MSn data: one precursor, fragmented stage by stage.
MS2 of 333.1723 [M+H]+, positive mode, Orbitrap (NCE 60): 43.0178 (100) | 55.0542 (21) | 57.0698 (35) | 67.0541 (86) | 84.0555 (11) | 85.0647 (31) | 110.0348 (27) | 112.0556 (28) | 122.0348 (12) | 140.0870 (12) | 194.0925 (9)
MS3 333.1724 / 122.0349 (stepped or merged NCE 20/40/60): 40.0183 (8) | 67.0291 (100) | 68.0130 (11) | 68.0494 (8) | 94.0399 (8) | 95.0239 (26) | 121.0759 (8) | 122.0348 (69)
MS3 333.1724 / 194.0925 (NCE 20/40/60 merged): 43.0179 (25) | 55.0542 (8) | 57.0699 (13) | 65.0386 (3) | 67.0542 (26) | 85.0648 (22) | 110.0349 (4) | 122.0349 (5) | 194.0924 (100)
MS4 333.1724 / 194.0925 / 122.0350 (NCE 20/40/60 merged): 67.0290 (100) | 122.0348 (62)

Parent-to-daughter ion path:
C17H22FN4O2+, minus C12H18FNO gives C5H4N3O+
C17H22FN4O2+, minus C8H10FN gives C9H12N3O2+, minus C4H8O gives C5H4N3O+
FORMULA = C17H21FN4O2
SMILES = CCc1ccc(NC(=O)Nc2cnn(CC3CCCO3)c2)cc1F
